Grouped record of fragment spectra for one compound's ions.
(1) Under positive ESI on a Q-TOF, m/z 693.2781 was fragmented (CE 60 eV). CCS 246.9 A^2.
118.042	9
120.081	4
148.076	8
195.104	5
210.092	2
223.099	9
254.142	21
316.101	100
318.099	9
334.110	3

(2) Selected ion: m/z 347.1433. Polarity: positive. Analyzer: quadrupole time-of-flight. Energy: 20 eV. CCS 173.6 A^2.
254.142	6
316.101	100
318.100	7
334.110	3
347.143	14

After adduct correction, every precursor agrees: 346.1354 from 693.2781 as [2M+H]+; 346.1360 from 347.1433 as [M+H]+.
1. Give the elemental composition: C18H22N2O3S
2. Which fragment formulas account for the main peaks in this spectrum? from the [M+H]+ precursor, 316.101 C17H18NO3S+; 254.142 C16H18N2O+
3. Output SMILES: N(C)(Cc1ccc(C(=O)NC)cc1)c1ccc(S(=O)(=O)CC)cc1
